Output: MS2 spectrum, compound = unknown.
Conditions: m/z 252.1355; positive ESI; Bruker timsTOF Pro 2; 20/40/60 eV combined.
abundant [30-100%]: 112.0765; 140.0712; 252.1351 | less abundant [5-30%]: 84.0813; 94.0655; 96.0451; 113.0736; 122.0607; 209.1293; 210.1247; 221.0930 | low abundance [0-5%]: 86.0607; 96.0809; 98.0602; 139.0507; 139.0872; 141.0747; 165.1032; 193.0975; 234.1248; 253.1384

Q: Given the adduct [M+H]+, what is the neutral mass? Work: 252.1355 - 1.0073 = 251.1282 Da.
Within 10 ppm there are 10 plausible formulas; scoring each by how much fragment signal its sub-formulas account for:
C12H17N3O3 +4.9 ppm, 94%
C7H18ClN7O +8.3 ppm, 26%
C7H15F2N7O -9.5 ppm, 30%
Checked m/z 209.1293 again - fits C11H17N2O2+ under C12H17N3O3, nothing fits under C7H15F2N7O.
Result: C12H17N3O3 explains the most MS/MS signal at +4.9 ppm, RDBE 6.
Fragment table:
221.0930 C11H13N2O3+, loss of methylamine (CH5N)
209.1293 C11H17N2O2+, loss of isocyanic acid (CHNO)
140.0712 C7H10NO2+, loss of C5H8N2O
122.0607 C7H8NO+, loss of C5H10N2O2
112.0765 C6H10NO+, loss of C6H8N2O2
Spectrum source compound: Cc1noc(C)c1NC(=O)C1CCN(C)C(=O)C1, C12H17N3O3.
